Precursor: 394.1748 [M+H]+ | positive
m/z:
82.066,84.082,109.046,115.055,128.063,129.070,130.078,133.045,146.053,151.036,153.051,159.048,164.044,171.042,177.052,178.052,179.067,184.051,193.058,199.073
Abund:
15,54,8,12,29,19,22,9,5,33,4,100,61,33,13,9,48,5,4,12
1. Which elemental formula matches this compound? C20H22F3N3O2
2. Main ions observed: 179.067 C11H9F2+; 171.042 C9H6F3+; 84.082 C5H10N+
3. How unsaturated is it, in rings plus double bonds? 10
4. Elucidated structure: CC(=O)N1CCC(C)(c2nc(C3(c4cccc(C(F)(F)F)c4)CCC3)no2)C1
5. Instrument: Bruker timsTOF Pro 2
6. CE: 60 eV
7. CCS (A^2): 182.7
